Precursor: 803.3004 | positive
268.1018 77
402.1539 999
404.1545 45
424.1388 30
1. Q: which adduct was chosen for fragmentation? [2M+H]+
2. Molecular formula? C22H24FNO3S
3. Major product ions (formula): 402.1539 C22H25FNO3S+
4. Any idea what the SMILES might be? O=C(NC1CC1c1cccc(F)c1)C1(S(=O)(=O)c2ccccc2)CCCCC1
5. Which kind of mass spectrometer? Bruker timsTOF Pro 2
6. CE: 20 eV
7. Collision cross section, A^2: 269.5
